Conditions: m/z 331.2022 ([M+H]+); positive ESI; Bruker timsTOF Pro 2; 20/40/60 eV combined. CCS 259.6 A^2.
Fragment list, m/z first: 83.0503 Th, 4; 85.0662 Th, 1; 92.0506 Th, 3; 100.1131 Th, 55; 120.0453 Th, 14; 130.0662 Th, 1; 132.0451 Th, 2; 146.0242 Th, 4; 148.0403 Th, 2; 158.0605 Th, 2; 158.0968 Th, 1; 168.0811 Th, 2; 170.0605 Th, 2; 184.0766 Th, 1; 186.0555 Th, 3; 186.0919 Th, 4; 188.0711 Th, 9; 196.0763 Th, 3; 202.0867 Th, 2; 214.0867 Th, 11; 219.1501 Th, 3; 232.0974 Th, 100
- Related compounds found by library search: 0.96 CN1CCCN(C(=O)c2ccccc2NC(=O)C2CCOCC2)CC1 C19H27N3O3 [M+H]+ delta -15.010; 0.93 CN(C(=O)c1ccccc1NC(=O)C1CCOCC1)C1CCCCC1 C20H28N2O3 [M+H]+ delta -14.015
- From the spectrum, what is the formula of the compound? C19H26N2O3
- Candidate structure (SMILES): CC1CCN(C(=O)c2ccccc2NC(=O)C2CCOCC2)CC1
